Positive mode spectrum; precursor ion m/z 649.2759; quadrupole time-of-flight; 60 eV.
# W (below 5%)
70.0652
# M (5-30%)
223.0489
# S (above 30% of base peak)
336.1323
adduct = [2M+Na]+
neutral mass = 313.1426
formula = C17H19N3O3
smiles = O=C(NCc1coc(-c2ccccc2)n1)N1C2CCC1COC2
